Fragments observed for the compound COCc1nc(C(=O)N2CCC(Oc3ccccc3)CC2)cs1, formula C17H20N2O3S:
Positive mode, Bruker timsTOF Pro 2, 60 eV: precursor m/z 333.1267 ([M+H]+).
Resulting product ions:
mass	156.0117	107.0496	98.0061	96.9982	124.9933	126.0008	158.0088	77.0386	70.9946	105.0703	118.0415	69.9867	150.0130	218.0280	82.0645	139.0221
I	100	27	19	15	15	7	6	5	4	4	4	3	3	3	2	2
Collision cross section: 181.2
